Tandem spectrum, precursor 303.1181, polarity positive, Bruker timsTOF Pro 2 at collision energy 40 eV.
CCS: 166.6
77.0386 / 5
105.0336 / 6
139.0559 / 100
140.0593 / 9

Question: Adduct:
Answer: [M+H]+
Question: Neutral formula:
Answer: C13H19FN2O3S
Question: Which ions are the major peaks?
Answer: 139.0559 C8H8FO+, 105.0336 C7H5O+, 77.0386 C6H5+
Question: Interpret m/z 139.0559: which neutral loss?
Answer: C5H12N2O2S
Question: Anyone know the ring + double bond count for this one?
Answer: 5
Question: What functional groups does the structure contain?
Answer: methoxy, tertiary amine, sulfonamide, benzene ring, pyrrolidine, aryl fluoride
Question: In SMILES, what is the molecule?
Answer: CNS(=O)(=O)C1CCN(Cc2ccc(OC)c(F)c2)C1
